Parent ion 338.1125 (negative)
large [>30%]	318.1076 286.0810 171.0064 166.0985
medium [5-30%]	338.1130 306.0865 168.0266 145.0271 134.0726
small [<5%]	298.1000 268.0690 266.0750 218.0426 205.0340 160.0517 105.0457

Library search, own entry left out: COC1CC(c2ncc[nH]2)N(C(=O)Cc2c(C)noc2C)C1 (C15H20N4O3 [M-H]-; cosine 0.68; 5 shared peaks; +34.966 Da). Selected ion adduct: [M-H]-. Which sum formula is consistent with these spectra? C16H16F3N3O2. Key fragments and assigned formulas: 318.1076 C16H14F2N3O2-; 171.0064 C8H2F3O-; 166.0985 C8H12N3O-. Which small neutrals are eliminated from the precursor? FH (hydrogen fluoride) to 318.1076. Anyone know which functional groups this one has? amide; methoxy; benzene ring; pyrrolidine; imidazole; aryl fluoride. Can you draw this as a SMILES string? Fc1cc(F)c(CC(=O)N2CC(OC)CC2c2ncc[nH]2)cc1F. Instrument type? Bruker timsTOF Pro 2. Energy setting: 20 eV. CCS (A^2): 173.2.
